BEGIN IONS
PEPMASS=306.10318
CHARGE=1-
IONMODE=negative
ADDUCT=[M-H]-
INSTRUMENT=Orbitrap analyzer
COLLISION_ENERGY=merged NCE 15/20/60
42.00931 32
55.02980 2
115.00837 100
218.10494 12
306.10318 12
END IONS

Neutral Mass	307.1103
Candidate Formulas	C7H16F3N5O5 (+0.3 ppm), C14H23Cl2NO2 (-0.4 ppm), C13H17N5O2S (+0.5 ppm), C21H13N3 (-1.6 ppm), C11H19FN3O4P (+2.4 ppm); 22 CHNOPSFCl formulas within 5 ppm
Formula	C13H17N5O2S
Fragments	115.00837 C2H3N4S-
Groups	amide; thioether; benzene ring
Smiles	c1cc(OCC)ccc1NC(=O)C(C)Sc1nnnn1C
Name	N-(4-ethoxyphenyl)-2-[(1-methyl-1H-tetrazol-5-yl)thio]propanamide
